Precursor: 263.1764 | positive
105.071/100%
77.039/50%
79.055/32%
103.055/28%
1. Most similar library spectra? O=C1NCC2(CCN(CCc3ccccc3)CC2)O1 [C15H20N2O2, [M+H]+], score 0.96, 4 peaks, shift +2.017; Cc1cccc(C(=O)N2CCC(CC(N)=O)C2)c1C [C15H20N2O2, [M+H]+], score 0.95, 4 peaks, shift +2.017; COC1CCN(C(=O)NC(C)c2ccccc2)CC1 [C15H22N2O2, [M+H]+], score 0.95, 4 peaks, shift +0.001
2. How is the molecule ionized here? [M+H]+
3. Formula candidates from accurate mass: C13H27O3P (-2.5 ppm), C15H22N2O2 (+3.8 ppm), C8H19FN8O (+9.7 ppm); 8 CHNOPSFCl formulas within 10 ppm
4. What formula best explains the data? C15H22N2O2
5. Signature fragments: 77.039 = phenyl
6. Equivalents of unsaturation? 6
7. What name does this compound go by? 4-({[(2-methylphenyl)methyl]amino}methyl)oxane-4-carboxamide
8. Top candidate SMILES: Cc1ccccc1CNCC1(C(N)=O)CCOCC1
9. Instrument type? Bruker timsTOF Pro 2
10. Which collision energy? 60 eV
